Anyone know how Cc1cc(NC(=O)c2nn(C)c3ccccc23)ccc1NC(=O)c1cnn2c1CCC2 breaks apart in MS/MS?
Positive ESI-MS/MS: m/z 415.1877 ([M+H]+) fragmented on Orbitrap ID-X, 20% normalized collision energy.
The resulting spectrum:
data = [(159.0552, 100, "C9H7N2O+"), (239.1293, 21, "C14H15N4+"), (177.0659, 20, "C9H9N2O2+"), (135.0552, 19, "C7H7N2O+"), (415.1875, 10, "C23H23N6O2+"), (263.1293, 3, "C16H15N4+")]
